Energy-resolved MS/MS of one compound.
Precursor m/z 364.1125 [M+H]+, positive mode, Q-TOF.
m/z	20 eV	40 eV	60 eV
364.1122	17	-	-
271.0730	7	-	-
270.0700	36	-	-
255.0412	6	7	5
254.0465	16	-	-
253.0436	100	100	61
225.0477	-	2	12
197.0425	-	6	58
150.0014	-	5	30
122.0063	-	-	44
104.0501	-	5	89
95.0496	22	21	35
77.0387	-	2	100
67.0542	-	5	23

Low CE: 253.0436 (C14H9N2OS+) most intense. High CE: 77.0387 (C6H5+) most intense.
{"fragments": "270.0700 C14H12N3OS+, 253.0436 C14H9N2OS+, 225.0477 C13H9N2S+, 104.0501 C7H6N+, 95.0496 C6H7O+, 77.0387 C6H5+, 67.0542 C5H7+", "formula": "C20H17N3O2S", "smiles": "O=C(NCCc1ccco1)c1cn(-c2ccccc2)nc1-c1cccs1"}
